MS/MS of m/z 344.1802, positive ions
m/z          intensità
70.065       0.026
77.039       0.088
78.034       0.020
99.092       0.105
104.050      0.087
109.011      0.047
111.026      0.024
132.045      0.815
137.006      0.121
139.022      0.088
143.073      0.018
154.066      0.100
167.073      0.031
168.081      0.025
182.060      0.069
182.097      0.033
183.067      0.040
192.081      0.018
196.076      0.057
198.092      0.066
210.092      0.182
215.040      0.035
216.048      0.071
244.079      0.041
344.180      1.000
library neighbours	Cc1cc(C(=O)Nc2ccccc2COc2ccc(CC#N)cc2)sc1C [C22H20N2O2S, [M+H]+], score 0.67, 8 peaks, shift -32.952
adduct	[M+H]+
formula	C19H25N3OS
fragments	137.006 C7H5OS+; 132.045 C8H6NO+; 99.092 C5H11N2+
diagnostic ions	77.039 = phenyl
smiles	CCc1ccsc1C(=O)Nc1cccc(CN2CCN(C)CC2)c1
instrument	Bruker timsTOF Pro 2
collision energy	stepped 20/40/60 eV
ccs	183.6
